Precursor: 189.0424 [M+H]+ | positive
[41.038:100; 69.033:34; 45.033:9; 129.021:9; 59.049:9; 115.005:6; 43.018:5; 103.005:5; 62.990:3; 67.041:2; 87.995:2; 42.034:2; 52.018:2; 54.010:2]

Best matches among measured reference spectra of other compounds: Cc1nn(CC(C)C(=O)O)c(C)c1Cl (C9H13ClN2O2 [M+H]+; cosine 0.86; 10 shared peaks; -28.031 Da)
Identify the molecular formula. C7H9ClN2O2
Note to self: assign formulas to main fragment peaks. 129.021 C5H6ClN2+, 115.005 C4H4ClN2+, 103.005 C3H4ClN2+, 69.033 C4H5O+, 59.049 C3H7O+, 45.033 C2H5O+, 43.018 C2H3O+, 41.038 C3H5+
Candidate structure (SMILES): CC(Cn1cc(Cl)cn1)C(=O)O
Instrument: Orbitrap ID-X
Collision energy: NCE 60%
